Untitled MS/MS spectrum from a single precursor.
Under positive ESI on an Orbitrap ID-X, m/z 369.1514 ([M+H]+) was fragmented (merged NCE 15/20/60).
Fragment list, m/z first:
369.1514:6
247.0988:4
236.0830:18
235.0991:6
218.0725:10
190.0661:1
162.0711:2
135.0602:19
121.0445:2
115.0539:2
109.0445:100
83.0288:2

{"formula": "C20H18F2N4O", "smiles": "Cc1c(C(=O)NC2CC2c2cccc(F)c2)nnn1Cc1ccc(F)cc1"}
